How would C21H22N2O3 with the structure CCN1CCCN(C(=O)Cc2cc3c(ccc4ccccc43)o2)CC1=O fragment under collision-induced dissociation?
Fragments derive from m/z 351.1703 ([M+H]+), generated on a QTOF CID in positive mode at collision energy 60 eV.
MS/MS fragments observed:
72.0810, 0.03 / 151.0552, 0.12 / 152.0635, 0.66 / 153.0707, 0.83 / 165.0704, 0.04
181.0657, 1.00 / 195.0814, 0.07 / 221.0604, 0.13
CCS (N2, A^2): 174.4
